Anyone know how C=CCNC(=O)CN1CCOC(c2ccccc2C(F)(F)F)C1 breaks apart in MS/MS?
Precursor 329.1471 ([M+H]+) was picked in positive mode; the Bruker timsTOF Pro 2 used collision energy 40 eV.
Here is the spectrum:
244.0953 | 100 = C12H13F3NO+; 214.0844 | 72 = C11H11F3N+;
148.0567 | 17; 200.0686 | 16 = C10H9F3N+;
198.0534 | 12 = C10H7F3N+; 180.0627 | 9;
199.0607 | 8 = C10H8F3N+; 159.0423 | 8 = C8H6F3+;
153.0518 | 6; 194.0788 | 5;
168.0630 | 5; 133.0455 | 5;
185.0583 | 5 = C10H8F3+; 174.0917 | 4 = C11H12NO+;
171.0424 | 4 = C9H6F3+; 166.0475 | 4
Ion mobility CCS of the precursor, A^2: 174.4
